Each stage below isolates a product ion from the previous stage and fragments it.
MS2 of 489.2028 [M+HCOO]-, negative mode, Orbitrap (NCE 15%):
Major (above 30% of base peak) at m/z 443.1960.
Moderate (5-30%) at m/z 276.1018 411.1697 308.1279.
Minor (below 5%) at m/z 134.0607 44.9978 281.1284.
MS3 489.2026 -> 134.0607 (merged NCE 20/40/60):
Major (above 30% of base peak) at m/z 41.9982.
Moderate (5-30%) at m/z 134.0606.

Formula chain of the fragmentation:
C28H29N2O6- -(C20H21NO5)-> C8H8NO-
Which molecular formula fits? C27H28N2O4. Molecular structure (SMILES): c1ccc(CC(NC(=O)c2ccc(C)cc2)C(=O)NC(Cc2ccccc2)C(=O)OC)cc1.
